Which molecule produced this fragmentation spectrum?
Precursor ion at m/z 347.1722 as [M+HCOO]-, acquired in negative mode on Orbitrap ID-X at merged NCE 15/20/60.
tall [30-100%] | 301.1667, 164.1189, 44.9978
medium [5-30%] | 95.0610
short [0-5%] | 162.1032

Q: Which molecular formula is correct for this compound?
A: C16H22N4O2
Q: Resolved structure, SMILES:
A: Cc1cc(C2CCCN(C(=O)NCCc3ccco3)C2)n[nH]1
